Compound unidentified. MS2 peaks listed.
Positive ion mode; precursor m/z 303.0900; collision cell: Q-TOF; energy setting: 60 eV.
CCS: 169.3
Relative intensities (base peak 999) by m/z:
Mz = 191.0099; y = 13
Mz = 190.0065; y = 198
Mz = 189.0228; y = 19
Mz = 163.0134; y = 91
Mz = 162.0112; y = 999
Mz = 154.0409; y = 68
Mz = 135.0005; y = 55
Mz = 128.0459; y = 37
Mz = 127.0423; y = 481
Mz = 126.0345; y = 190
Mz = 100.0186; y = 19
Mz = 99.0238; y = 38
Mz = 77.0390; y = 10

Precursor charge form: [M+H]+. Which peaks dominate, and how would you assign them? 190.0065 C10H5ClNO+; 162.0112 C9H5ClN+; 127.0423 C9H5N+; 126.0345 C9H4N+. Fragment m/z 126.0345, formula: C9H4N+. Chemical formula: C16H15ClN2O2. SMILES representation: O=C(c1cc(Cl)cc2cccnc12)N1CC2C(CO)C2C1.
